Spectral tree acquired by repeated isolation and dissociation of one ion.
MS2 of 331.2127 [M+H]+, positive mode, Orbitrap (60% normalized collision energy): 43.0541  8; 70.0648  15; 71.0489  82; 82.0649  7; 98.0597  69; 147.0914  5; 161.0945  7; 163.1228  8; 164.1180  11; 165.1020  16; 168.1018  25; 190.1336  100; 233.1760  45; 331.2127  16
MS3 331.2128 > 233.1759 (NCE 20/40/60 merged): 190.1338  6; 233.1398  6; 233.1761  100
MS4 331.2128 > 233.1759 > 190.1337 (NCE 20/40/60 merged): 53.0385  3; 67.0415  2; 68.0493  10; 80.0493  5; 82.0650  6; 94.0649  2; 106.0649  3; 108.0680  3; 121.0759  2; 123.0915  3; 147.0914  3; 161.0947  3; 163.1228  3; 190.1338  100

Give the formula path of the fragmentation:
C18H27N4O2+ -(C5H6O2)-> C13H21N4+ -(C2H5N)-> C11H16N3+
FORMULA	C18H26N4O2
SMILES	Cc1nc(C2CC2)nc(N2CCN(C(=O)C3CCCO3)CC2)c1C
NAME	2-cyclopropyl-4,5-dimethyl-6-[4-(oxolane-2-carbonyl)piperazin-1-yl]pyrimidine
